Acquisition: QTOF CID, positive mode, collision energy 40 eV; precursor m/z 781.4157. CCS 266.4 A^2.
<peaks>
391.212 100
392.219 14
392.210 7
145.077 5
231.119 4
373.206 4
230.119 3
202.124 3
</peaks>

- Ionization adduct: [2M+H]+
- Formula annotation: C23H26N4O2
- Peak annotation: 391.212 C23H27N4O2+, 230.119 C14H16NO2+, 145.077 C9H9N2+
- 2D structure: c1(C(=O)N2CCCC(C)(C(=O)NCCc3ccc4cn[nH]c4c3)C2)ccccc1
